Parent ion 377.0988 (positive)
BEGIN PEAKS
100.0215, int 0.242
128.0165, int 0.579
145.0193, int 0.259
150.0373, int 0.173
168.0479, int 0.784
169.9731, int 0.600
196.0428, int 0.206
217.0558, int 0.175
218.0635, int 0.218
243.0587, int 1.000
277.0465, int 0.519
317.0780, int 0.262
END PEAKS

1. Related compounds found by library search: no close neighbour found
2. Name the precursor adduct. [M+H]+
3. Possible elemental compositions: C18H20N2O3S2 (0.0 ppm), C17H20Cl2F2N2O (-1.5 ppm), C15H21FN2O4S2 (-3.1 ppm), C18H23ClF2S2 (+4.6 ppm); 79 CHNOPSFCl formulas within 5 ppm
4. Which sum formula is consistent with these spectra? C18H20N2O3S2
5. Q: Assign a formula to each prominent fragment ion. 277.0465 C13H13N2OS2+, 243.0587 C13H11N2OS+, 169.9731 C6H4NOS2+
6. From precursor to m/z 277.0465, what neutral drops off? C5H8O2
7. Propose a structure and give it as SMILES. CCC(Sc1nc2c(c(=O)n1-c1ccc(C)cc1)SCC2)C(=O)OC
8. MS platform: Orbitrap ID-X
9. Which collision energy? 45% (normalized)
